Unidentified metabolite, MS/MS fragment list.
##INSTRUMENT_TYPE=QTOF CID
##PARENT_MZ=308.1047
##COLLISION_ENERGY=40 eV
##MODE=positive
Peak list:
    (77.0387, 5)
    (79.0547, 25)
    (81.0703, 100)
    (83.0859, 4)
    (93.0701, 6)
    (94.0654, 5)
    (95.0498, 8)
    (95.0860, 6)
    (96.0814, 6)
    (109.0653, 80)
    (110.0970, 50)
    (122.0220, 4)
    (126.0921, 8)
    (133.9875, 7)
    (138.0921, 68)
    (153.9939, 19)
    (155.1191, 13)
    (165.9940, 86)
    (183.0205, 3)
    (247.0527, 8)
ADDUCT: [M+H]+
FORMULA: C12H16F3N3OS
SMILES: C1CCCC(NCc2nc(C(F)(F)F)cs2)C1C(N)=O
NAME: 2-({[4-(trifluoromethyl)-1,3-thiazol-2-yl]methyl}amino)cyclohexane-1-carboxamide
